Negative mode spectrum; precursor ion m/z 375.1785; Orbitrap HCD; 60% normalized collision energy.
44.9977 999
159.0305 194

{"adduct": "[M+HCOO]-", "candidate_formulas": "C16H22N6O2 (-0.4 ppm), C15H26N2O6 (+3.7 ppm), C13H28F2N2O3S (+4.3 ppm); 16 CHNOPSFCl formulas within 5 ppm", "formula": "C16H22N6O2", "groups": "methoxy, urea, piperidine, pyrazole, pyrimidine", "smiles": "COCC1(C)CCN(C(=O)Nc2cnn(-c3ncccn3)c2)CC1"}
